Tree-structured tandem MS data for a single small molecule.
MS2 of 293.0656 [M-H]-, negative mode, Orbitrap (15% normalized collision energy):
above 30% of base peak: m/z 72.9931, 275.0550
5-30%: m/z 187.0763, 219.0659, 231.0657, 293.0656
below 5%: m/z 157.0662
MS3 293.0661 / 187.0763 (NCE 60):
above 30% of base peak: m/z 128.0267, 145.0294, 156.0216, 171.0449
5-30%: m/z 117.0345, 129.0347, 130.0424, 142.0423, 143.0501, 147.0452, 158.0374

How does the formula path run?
C14H13O7-, minus C2H2O5 gives C12H11O2-
1. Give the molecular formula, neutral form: C14H14O7
2. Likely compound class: Isocoumarins and derivatives
3. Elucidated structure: COc1cc(OC)c2c(=O)oc(CC(O)C(=O)O)cc2c1
